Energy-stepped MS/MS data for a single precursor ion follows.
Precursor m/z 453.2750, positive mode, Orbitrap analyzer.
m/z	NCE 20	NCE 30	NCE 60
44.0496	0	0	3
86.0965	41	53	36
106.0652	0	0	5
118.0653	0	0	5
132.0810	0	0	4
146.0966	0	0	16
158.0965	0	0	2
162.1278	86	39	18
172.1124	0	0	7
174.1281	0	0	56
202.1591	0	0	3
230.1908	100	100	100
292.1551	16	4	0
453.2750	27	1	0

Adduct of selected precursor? [M+H]+. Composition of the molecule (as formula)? C27H36N2O4. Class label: Organoheterocyclic compounds > Piperidines > Phenylpiperidines. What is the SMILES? CCOc1cc(CC(=O)NC(CC(C)C)c2ccccc2N2CCCCC2)ccc1C(=O)O. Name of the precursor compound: Repaglinide. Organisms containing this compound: Salvia regla.
